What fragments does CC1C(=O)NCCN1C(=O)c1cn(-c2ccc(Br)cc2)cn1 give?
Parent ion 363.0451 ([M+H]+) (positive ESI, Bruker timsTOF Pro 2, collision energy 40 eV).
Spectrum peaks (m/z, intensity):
masses = [248.966, 292.007, 249.975, 247.982, 170.048, 142.053];
heights = [999, 267, 224, 167, 77, 59];
CCS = 182.0
